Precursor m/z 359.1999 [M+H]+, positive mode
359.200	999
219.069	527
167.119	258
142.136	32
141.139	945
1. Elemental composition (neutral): C18H23FN6O
2. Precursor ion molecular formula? C18H24FN6O+
3. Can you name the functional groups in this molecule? tertiary amine; urea; benzene ring; pyrrolidine; aryl fluoride
4. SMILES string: CN1CCC2(CCN(C(=O)NCc3nc(-c4ccc(F)cc4)n[nH]3)C2)C1
5. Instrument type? Bruker timsTOF Pro 2
6. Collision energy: 20 eV
7. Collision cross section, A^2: 255.0
